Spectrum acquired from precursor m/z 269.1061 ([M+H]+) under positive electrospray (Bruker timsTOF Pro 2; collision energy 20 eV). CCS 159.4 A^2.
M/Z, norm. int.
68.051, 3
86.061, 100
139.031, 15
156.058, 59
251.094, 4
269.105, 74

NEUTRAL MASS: 268.0979
FORMULA: C13H17ClN2O2
FRAGMENTS: 156.058 C8H11ClN+, 139.031 C8H8Cl+, 86.061 C4H8NO+
RDBE: 6
SMILES: O=C(NCCc1ccccc1Cl)C1CC(O)CN1
